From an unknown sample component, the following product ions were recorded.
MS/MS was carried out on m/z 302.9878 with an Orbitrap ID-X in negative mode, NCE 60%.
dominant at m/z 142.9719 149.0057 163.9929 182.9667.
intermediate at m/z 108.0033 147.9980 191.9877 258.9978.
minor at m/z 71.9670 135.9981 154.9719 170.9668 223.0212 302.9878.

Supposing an [M-H]- ion, M works out to 302.9878 + 1.0073 = 303.9951 Da.
Of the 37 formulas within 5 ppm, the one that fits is C15H9ClO3S (-3.3 ppm, RDBE 11).
Identify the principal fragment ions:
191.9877 C9H4O3S-, loss of C6H4Cl
163.9929 C8H4O2S-, loss of C7H4ClO
149.0057 C8H5OS-, loss of C7H3ClO2
147.9980 C8H4OS-, loss of C7H4ClO2
142.9719 C6H4ClS-, loss of C9H4O3
So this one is 3-[(4-chlorophenyl)sulfanyl]-4-hydroxy-2H-chromen-2-one, C15H9ClO3S, with SMILES O=c1oc2ccccc2c(O)c1Sc1ccc(Cl)cc1.
